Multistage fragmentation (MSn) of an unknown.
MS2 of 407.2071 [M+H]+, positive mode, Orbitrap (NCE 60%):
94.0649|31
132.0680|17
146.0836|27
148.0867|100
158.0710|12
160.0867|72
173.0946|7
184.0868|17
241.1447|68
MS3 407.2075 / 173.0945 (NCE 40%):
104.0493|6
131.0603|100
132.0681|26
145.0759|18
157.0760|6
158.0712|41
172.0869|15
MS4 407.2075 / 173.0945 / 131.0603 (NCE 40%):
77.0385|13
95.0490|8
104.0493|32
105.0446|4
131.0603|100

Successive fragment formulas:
C23H27N4O3+, minus C13H16NO3 gives C10H11N3+, minus C2H4N gives C8H7N2+
{"formula": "C23H26N4O3", "smiles": "C1C2CN(C(=O)COc3ccccc3OC)CC2CN1c1nc2ccccc2n1C"}
